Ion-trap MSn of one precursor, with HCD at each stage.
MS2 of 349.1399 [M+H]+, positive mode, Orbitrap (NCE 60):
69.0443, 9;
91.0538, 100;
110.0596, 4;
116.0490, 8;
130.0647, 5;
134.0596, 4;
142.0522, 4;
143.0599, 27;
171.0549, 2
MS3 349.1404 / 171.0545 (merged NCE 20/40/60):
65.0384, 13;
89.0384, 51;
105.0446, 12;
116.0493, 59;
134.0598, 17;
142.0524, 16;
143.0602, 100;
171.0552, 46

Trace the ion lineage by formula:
C18H17N6O2+, minus C8H10N4O gives C10H7N2O+
Q: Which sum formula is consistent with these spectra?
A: C18H16N6O2
Q: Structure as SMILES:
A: CC1=C(C(=O)OCc2ccccc2)C(c2ccccn2)n2nnnc2N1
